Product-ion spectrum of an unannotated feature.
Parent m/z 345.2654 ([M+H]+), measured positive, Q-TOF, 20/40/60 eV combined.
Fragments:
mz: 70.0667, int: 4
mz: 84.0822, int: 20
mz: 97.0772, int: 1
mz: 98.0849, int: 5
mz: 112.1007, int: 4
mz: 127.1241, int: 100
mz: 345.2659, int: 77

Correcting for [M+H]+, the parent compound comes out at 345.2654 - 1.0073 = 344.2581 Da.
Entry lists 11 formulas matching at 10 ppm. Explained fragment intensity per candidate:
C20H32N4O +1.5 ppm, 100%
C17H33FN4O2 -1.8 ppm, 100%
C18H37N2O2P -3.3 ppm, 100%
C19H37ClN2O -3.8 ppm, 100%
C13H29FN10 +6.0 ppm, 100%
Explained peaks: C20H32N4O ties C13H29FN10. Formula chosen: C20H32N4O (+1.5 ppm, RDBE 7).
Formulas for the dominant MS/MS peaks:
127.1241 C7H15N2+, loss of C13H18N2O
112.1007 C6H12N2+, loss of C14H21N2O
98.0849 C5H10N2+, loss of C15H23N2O
84.0822 C5H10N+, loss of C15H23N3O; tetrahydropyridinium (piperidine type)
70.0667 C4H8N+, loss of C16H25N3O
Cleaved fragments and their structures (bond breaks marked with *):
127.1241 *C(C)N1CCN(C)CC1
98.0849 *N1CCN(C)CC1
The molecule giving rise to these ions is Cc1ccc(NC2CCN(C(=O)C(C)N3CCN(C)CC3)CC2)cc1 (C20H32N4O).
